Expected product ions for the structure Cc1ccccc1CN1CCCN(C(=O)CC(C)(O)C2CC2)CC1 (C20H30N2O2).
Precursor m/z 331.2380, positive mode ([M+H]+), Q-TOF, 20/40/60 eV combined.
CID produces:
Major (30-100%)	105.070 [C8H9+] / 313.228 [C20H29N2O+]
Moderate (5-30%)	77.039 [C6H5+] / 79.055 [C6H7+] / 103.055 [C8H7+] / 203.118 [C12H15N2O+]
Minor (0-5%)	99.092 [C5H11N2+] / 101.108 [C5H13N2+] / 109.065 [C7H9O+] / 127.087 [C6H11N2O+] / 203.155 [C13H19N2+] / 205.170 [C13H21N2+] / 213.128 / 231.150 [C14H19N2O+] / 331.238 [C20H31N2O2+]
Collision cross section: 174.5
